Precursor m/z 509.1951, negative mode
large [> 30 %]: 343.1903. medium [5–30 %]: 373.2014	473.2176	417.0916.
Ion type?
[M+Cl]-
Exact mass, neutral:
474.2254
Which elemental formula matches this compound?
C26H34O8
Assigned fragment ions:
473.2176 C26H33O8-; 373.2014 C22H29O5-
Annotated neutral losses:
ClH (hydrogen chloride) to 473.2176
What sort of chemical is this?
Pregnane steroids
What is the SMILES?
C1(O)CC2(C)C(CCC2(O)C(=O)COC(=O)CCC(=O)O)C2CC(C)C3=CC(=O)C=CC3(C)C12
Proposed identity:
Methylprednisolone hemisuccinate
Instrument:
Orbitrap ID-X
CE:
NCE 15
